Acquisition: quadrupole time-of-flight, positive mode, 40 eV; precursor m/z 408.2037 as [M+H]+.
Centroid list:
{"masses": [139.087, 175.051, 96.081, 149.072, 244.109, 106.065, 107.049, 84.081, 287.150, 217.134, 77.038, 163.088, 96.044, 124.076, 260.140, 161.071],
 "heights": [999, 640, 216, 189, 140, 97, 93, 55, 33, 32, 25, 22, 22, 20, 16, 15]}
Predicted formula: C22H25N5O3. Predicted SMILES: COc1cccc(-c2noc(NC3CCN(CC(=O)Nc4ccccc4)CC3)n2)c1.
